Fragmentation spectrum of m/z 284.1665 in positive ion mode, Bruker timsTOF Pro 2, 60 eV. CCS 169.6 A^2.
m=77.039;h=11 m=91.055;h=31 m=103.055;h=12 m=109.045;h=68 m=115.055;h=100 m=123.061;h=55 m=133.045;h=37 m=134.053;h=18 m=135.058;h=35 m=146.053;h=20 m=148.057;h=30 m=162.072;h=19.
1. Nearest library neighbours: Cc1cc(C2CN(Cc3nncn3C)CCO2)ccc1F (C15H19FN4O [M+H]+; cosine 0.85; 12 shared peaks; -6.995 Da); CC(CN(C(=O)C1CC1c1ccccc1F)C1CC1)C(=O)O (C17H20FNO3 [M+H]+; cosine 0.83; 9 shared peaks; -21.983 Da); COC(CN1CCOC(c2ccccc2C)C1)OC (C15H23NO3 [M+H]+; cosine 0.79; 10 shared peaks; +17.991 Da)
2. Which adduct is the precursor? [M+H]+
3. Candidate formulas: C15H22FNO3 (+3.0 ppm), C11H21N7S (+4.6 ppm), C12H26FNO3S (-8.9 ppm); 17 CHNOPSFCl formulas within 10 ppm
4. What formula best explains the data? C15H22FNO3
5. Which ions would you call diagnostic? 109.045 = fluorobenzyl
6. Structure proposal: c1cc(C2CN(CC(OC)OC)CCO2)cc(C)c1F
